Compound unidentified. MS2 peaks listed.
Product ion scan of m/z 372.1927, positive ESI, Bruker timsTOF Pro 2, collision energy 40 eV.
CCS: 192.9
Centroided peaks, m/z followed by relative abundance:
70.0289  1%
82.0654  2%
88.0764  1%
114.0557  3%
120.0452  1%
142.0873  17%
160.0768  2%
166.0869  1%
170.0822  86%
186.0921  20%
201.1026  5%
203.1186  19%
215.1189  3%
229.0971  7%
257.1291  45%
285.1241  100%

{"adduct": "[M+H]+", "neutral_losses": "C4H9NO (morpholine) to 285.1241", "formula": "C20H25N3O4", "smiles": "O=C(CCC(=O)N1CCC(c2nc3ccccc3o2)CC1)N1CCOCC1"}
